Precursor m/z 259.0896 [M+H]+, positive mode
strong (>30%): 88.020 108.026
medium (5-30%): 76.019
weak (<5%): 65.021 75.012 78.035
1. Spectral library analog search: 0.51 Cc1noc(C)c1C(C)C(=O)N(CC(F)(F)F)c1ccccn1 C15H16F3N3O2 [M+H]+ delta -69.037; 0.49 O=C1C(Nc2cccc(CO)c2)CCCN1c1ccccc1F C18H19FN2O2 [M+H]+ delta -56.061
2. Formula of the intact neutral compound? C11H12F2N2O3
3. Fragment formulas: 108.026 C3H4F2NO+, 88.020 C3H3FNO+, 65.021 C2H3F2+
4. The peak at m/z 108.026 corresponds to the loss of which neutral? C8H9NO2
5. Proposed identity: 4-[(2,2-difluoroethyl)(ethyl)carbamoyl]pyridine-2-carboxylic acid
6. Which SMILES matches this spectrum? CCN(CC(F)F)C(=O)c1ccnc(C(=O)O)c1
7. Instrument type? Bruker timsTOF Pro 2
8. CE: 60 eV
9. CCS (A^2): 156.4
